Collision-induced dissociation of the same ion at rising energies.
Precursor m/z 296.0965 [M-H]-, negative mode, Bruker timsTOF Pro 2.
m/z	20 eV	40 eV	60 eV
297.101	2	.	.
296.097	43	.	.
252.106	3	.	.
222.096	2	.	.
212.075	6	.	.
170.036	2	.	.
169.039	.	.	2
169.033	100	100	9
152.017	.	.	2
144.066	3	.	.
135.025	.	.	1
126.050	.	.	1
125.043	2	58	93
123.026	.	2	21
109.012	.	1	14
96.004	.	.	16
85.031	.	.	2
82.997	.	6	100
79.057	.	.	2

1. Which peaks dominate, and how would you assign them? 125.043 C7H9S-, 123.026 C7H7S-, 109.012 C6H5S-, 96.004 C5H4S-, 82.997 C4H3S-
2. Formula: C14H19NO4S
3. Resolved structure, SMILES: CC(Cc1cccs1)C(=O)N1CCOC(CC(=O)O)C1
4. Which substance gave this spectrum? 2-{4-[2-methyl-3-(thiophen-2-yl)propanoyl]morpholin-2-yl}acetic acid
